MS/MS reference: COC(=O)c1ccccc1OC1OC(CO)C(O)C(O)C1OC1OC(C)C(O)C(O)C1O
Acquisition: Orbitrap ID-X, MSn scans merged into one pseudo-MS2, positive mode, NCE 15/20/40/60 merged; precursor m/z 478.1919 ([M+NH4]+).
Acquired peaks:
309.1200 10
255.0877 7
153.0548 32 C8H9O3+
147.0654 68 C6H11O4+
129.0546 100 C6H9O3+
127.0389 7 C6H7O3+
121.0285 86 C7H5O2+
85.0283 86 C4H5O2+
71.0490 64 C4H7O+
65.0386 40 C5H5+
57.0334 14 C3H5O+
